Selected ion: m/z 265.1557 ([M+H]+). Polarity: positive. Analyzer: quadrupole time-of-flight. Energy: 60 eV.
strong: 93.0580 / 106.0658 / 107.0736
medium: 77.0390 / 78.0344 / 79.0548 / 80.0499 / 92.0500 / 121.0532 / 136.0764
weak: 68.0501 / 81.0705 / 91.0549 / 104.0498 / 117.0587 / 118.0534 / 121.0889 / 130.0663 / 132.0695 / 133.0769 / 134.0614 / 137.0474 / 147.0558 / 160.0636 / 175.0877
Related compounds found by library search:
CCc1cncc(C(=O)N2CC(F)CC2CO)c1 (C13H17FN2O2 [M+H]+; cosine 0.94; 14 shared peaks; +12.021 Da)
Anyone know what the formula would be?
C14H20N2O3
Functional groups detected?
amide; alcohol; methoxy; pyridine; pyrrolidine
Annotated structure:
CCc1cncc(C(=O)N2CC(OC)CC2CO)c1
